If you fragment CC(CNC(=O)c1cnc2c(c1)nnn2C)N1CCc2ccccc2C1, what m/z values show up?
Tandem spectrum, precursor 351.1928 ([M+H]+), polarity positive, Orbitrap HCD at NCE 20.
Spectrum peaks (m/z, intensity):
133.040:7 134.096:24 190.097:15 218.104:100 351.192:40
